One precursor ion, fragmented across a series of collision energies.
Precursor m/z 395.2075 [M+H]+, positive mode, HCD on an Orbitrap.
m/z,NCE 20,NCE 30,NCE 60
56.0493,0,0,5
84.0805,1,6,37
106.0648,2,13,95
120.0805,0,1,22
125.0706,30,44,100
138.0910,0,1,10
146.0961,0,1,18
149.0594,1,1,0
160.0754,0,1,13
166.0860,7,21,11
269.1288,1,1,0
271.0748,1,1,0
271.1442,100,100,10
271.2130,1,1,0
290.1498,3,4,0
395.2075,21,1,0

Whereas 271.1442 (C16H19N2O2+) is the most intense fragment under gentle conditions, 125.0706 (C6H9N2O+) prevails under harsh ones.
- Dominant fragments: 271.1442 C16H19N2O2+, 166.0860 C9H12NO2+, 160.0754 C10H10NO+, 146.0961 C10H12N+, 125.0706 C6H9N2O+, 120.0805 C8H10N+, 106.0648 C7H8N+, 84.0805 C5H10N+
- Elemental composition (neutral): C22H26N4O3
- What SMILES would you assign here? CCc1cnc(OC2CCN(C(=O)C3CC(=O)N(c4ccccc4)C3)CC2)nc1
